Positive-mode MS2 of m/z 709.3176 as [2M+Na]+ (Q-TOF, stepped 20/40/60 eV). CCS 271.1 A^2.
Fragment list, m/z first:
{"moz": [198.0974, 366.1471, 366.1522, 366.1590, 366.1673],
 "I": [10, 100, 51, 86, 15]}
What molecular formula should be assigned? C17H21N5O3.
